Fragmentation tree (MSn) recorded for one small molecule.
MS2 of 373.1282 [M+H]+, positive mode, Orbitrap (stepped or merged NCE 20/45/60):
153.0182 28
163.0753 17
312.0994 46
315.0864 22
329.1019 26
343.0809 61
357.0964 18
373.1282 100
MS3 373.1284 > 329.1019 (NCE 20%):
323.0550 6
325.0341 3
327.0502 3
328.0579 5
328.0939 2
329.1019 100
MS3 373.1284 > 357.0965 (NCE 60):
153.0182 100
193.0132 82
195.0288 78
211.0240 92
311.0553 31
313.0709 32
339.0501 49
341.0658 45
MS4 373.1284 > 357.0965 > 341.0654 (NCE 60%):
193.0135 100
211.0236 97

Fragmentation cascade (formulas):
C20H21O7+ -(C2H4O)-> C18H17O6+
C20H21O7+ -(CH4)-> C19H17O7+ -(CH4)-> C18H13O7+
{"formula": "C20H20O7", "smiles": "COc1ccc(-c2cc(=O)c3c(OC)c(OC)c(OC)cc3o2)cc1OC", "name": "Sinensetin", "main_genus": "Citrus"}
